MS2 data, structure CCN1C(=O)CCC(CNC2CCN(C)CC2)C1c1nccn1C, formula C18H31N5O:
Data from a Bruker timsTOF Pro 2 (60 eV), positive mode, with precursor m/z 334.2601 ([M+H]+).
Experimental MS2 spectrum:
70.0657 9
82.0658 4
83.0609 26
84.0814 15
94.0657 5
95.0610 23
96.0684 6
96.0817 19
98.0970 45
106.0534 6
110.0973 6
119.0616 10
120.0693 14
121.0766 100
133.0773 22
135.0925 68
138.0913 6
163.0875 33
